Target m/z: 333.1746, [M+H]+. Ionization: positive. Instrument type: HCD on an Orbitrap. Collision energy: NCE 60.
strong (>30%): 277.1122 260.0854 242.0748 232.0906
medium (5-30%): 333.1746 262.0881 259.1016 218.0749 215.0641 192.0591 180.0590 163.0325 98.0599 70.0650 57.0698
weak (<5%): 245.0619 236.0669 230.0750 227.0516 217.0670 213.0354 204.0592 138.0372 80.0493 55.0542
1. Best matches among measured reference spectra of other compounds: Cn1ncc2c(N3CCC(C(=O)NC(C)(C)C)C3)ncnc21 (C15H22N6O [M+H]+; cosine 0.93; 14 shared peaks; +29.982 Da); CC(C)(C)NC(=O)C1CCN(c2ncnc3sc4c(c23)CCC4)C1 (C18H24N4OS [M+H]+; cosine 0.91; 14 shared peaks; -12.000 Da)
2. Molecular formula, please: C17H24N4OS
3. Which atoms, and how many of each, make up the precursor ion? C17H25N4OS+
4. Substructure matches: amide; pyrrolidine; thiophene; pyrimidine
5. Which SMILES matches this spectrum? CCc1cc2c(N3CCC(C(=O)NC(C)(C)C)C3)ncnc2s1
6. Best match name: N-tert-butyl-1-{6-ethylthieno[2,3-d]pyrimidin-4-yl}pyrrolidine-3-carboxamide
